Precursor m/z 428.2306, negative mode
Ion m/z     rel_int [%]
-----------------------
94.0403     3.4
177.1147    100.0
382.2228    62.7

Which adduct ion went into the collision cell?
[M+HCOO]-
What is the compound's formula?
C21H29N5O2
Fragmentation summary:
382.2228 C21H28N5O2-, 177.1147 C9H13N4-, 94.0403 C4H4N3-
What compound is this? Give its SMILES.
COc1ccc(CCC(C)NC(=O)N2CCC(Nc3cccnn3)CC2)cc1
Instrument:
Bruker timsTOF Pro 2
Energy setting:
20 eV
CCS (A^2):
207.9
